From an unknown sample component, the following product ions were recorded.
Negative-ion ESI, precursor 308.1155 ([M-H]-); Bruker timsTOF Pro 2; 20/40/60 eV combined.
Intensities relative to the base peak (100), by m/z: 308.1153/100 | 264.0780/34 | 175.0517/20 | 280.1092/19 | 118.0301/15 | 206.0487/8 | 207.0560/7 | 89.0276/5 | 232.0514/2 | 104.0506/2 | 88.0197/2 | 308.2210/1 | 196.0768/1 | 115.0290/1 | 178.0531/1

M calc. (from [M-H]-): 308.1155 + 1.0073 = 309.1228 Da
10 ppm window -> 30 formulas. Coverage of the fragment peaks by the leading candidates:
C16H15N5O2 +0.7 ppm, 100%
C13H16FN5O3 -3.0 ppm, 94%
C11H16ClN9 +3.4 ppm, 99%
C14H20N3O3P -4.7 ppm, 92%
C11H15F4N5O +4.9 ppm, 91%
Formula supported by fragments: C16H15N5O2, +0.7 ppm, RDBE 12.
Here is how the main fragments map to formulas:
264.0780 C15H10N3O2-, loss of CH4N2
175.0517 C9H7N2O2-, loss of C7H7N3
118.0301 C7H4NO-, loss of C9H10N4O
89.0276 C6H3N-, loss of C10H11N4O2
Give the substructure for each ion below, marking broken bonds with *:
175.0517 *C(=O)Nc1cccc(C(=O)NC)c1
89.0276 *Nc1cccc(*)c1
Identification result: 1-methyl-N-[3-(methylcarbamoyl)phenyl]-1H-1,2,3-benzotriazole-5-carboxamide (C16H15N5O2) with SMILES CNC(=O)c1cccc(NC(=O)c2ccc3c(c2)nnn3C)c1.
